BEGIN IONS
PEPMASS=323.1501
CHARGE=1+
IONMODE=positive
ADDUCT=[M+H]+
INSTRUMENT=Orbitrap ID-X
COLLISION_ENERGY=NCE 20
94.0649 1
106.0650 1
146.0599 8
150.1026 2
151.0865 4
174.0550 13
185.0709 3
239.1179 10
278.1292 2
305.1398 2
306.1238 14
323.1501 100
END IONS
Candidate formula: C18H18N4O2
Name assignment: 3-[1-(ISOQUINOLINE-1-CARBONYL)PIPERIDIN-4-YL]-1,2-OXAZOL-5-AMINE
Candidate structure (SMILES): Nc1cc(C2CCN(C(=O)c3nccc4ccccc34)CC2)no1
